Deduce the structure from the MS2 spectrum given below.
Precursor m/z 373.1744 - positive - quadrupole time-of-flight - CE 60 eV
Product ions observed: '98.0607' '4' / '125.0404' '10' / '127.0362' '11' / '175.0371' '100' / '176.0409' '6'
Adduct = [M+H]+
Neutral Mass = 372.1661
Formula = C18H23F3N2O3
Rdbe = 7
Smiles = O(c1ccc(CNC(=O)CC2CCCC(=O)N2)c(C(F)(F)F)c1)C(C)C
